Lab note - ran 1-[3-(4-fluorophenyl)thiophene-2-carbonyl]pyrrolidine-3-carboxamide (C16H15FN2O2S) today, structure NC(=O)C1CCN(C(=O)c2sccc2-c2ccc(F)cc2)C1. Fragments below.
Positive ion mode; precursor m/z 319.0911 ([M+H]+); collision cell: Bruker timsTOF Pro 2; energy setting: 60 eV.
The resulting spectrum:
133.045 999
157.011 20
176.010 20
177.018 117 C10H6FS+
205.012 87 C11H6FOS+
